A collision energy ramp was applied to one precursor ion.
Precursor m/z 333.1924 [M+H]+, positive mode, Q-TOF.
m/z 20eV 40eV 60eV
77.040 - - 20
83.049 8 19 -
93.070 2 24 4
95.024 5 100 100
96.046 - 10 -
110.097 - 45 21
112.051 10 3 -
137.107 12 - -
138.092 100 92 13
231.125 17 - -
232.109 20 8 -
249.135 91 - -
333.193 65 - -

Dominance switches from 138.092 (C8H12NO+) to 95.024 (C4H3N2O+) across the collision energy range.
Identify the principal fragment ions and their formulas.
249.135 C12H17N4O2+, 232.109 C12H14N3O2+, 231.125 C12H15N4O+, 138.092 C8H12NO+, 137.107 C8H13N2+, 112.051 C4H6N3O+, 110.097 C7H12N+, 96.046 C5H6NO+
Q: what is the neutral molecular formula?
C17H24N4O3
Structure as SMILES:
C1(C2CC2)NC(=O)CCC1NC(=O)c1ccnn1C1CCOCC1
